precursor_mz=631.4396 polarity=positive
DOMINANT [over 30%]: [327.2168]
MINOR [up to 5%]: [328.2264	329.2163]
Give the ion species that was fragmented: [2M+Na]+. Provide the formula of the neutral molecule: C17H28N4O. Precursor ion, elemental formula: C34H56N8NaO2+. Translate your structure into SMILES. Cc1nnc(CN2CCCC2C2CCCCC2O)n1C1CC1. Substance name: 2-{1-[(4-cyclopropyl-5-methyl-4H-1,2,4-triazol-3-yl)methyl]pyrrolidin-2-yl}cyclohexan-1-ol. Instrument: Bruker timsTOF Pro 2. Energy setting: 60 eV. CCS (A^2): 252.5.
